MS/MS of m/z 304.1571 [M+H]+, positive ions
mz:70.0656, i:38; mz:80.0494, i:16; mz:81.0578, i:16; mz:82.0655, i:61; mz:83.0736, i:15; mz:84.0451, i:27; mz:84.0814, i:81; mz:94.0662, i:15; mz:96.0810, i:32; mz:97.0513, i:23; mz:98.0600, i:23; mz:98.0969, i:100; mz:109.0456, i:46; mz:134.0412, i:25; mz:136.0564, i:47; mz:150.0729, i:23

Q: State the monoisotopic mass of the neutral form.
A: 303.1495
Q: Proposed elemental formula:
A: C15H18FN5O
Q: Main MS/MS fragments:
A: 98.0969 C6H12N+; 84.0814 C5H10N+; 82.0655 C5H8N+
Q: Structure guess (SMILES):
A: Cc1cc(-c2nnn(CC(=O)N(C)CC3CC3)n2)ccc1F
Q: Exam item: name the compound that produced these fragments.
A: N-(cyclopropylmethyl)-2-[5-(4-fluoro-3-methylphenyl)-2H-1,2,3,4-tetrazol-2-yl]-N-methylacetamide
Q: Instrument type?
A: Bruker timsTOF Pro 2
Q: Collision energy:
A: 60 eV
Q: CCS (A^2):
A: 177.5
